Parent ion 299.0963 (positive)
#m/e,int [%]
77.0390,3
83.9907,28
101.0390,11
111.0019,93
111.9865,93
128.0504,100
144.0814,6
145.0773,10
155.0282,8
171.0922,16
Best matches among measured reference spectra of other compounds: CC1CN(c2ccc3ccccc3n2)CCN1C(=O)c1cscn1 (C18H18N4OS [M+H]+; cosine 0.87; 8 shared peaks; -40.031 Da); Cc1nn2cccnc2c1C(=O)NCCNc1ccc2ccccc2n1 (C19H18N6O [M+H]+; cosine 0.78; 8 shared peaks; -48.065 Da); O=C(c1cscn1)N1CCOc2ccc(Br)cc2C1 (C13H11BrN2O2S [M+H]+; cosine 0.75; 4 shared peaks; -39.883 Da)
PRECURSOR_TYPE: [M+H]+
Possible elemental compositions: C9H13F3N4O4 (+0.4 ppm), C15H14N4OS (+0.6 ppm), C11H19FO6S (+1.3 ppm), C14H18O5S (+5.1 ppm), C11H14N4O6 (-7.8 ppm); 44 CHNOPSFCl formulas within 10 ppm
Composition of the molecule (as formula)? C15H14N4OS
Q: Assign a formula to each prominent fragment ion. 171.0922 C11H11N2+; 128.0504 C9H6N+; 111.9865 C4H2NOS+; 111.0019 C4H3N2S+; 83.9907 C3H2NS+
From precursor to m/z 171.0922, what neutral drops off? C4H4N2OS
Which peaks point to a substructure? 77.0390 = phenyl
Structure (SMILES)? O=C(NCCNc1ccc2ccccc2n1)c1cscn1
MS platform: Bruker timsTOF Pro 2
Collision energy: 60 eV
Collision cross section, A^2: 165.9
